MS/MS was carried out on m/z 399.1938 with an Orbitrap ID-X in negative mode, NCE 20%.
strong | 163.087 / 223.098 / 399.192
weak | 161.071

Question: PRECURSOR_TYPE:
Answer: [M-H]-
Question: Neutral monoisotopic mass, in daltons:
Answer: 400.2012
Question: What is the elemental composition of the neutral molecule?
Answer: C23H24N6O
Question: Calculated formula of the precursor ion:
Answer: C23H23N6O-
Question: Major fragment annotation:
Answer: 223.098 C13H11N4-
Question: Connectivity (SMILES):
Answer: c1cc(C)ccc1-c1nc2cnccn2c1NCCC(=O)NC(C)c1ccccn1
